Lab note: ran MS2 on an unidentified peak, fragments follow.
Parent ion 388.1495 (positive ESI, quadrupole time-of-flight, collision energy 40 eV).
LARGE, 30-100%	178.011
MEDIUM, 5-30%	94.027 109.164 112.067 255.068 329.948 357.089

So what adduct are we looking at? [M+H]+. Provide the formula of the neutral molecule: C20H22FN3O2S. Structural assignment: O=C(NC1(C(=O)NCC2CC2)CCCC1)c1cnc(-c2ccccc2F)s1. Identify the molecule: N-{1-[(cyclopropylmethyl)carbamoyl]cyclopentyl}-2-(2-fluorophenyl)-1,3-thiazole-5-carboxamide.
